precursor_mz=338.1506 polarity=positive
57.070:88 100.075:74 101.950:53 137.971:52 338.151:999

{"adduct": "[M+Na]+", "candidate_formulas": "C12H27F2N3S2 (-0.2 ppm), C14H25N3O3S (-0.9 ppm), C17H21F4N (+1.2 ppm), C11H23F2N3O5 (+2.5 ppm); 17 CHNOPSFCl formulas within 5 ppm", "formula": "C14H25N3O3S", "precursor_ion": "C14H25N3NaO3S+", "fragments": "57.070 C4H9+", "smiles": "CC(=O)NCCCNC(=O)C1CSCN1C(=O)C(C)(C)C", "instrument": "Orbitrap ID-X", "collision_energy": "merged NCE 20/45/60"}
